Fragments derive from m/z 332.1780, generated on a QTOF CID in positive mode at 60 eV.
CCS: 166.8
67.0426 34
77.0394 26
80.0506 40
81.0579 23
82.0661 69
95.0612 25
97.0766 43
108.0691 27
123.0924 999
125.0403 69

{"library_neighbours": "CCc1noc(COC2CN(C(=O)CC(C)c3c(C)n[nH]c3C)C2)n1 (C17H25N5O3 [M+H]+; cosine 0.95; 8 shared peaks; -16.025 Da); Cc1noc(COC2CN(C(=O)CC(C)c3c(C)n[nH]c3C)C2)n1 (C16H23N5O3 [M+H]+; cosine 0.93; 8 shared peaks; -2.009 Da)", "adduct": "[M+H]+", "formula": "C18H22FN3O2", "smiles": "Cc1n[nH]c(C)c1C(C)CC(=O)N1CCOc2c(F)cccc2C1"}
